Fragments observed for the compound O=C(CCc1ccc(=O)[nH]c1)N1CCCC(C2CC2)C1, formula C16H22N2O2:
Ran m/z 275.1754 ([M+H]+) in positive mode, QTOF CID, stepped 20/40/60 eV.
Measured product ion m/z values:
67.0545 (2), 70.0653 (2), 77.0389 (4), 78.0342 (3), 80.0499 (9), 84.0810 (3), 91.0417 (4), 95.0371 (3), 95.0859 (3), 104.0499 (9), 108.0447 (46), 122.0604 (15), 126.1281 (32), 132.0445 (4), 150.0554 (20), 275.1763 (100)
CCS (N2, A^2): 174.3
